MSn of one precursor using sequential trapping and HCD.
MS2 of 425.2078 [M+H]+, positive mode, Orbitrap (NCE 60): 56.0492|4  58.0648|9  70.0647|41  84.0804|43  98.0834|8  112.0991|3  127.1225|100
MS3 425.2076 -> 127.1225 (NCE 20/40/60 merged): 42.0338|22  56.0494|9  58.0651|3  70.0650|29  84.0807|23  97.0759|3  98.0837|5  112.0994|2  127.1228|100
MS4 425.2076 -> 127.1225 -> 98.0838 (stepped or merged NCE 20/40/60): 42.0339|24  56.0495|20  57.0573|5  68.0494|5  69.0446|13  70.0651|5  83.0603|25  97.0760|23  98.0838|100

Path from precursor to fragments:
C24H29N2O5+ -(C17H14O5)-> C7H15N2+ -(C2H5)-> C5H10N2+
formula	C24H28N2O5
class	Phenylpropanoids and polyketides / Isoflavonoids
smiles	COc1ccc(-c2coc3cc(OCCN4CCN(C)CC4)ccc3c2=O)cc1OC
name	3-(3,4-dimethoxyphenyl)-7-(2-(4-methylpiperazin-1-yl)ethoxy)-4H-chromen-4-one
